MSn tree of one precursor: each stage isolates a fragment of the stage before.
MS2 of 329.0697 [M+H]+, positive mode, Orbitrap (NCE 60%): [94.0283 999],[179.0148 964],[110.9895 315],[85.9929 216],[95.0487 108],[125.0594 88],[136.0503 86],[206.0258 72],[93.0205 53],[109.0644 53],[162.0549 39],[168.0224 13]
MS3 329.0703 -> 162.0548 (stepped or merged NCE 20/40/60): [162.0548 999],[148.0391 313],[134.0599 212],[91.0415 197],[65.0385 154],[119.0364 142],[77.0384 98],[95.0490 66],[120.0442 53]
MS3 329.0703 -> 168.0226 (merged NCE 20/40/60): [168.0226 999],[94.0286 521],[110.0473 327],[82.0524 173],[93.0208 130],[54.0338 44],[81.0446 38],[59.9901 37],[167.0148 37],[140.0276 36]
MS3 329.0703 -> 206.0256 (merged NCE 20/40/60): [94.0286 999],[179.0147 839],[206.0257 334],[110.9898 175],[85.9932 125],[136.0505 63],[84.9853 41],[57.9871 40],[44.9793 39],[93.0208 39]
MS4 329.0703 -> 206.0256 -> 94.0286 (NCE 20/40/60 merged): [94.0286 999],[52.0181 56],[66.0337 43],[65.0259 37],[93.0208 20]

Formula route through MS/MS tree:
C15H13N4O3S+ -(C7H7O2)-> C8H6N4OS+
Which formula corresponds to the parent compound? C15H12N4O3S. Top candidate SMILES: COc1cccc(OCc2nn3c(-c4ccco4)nnc3s2)c1.
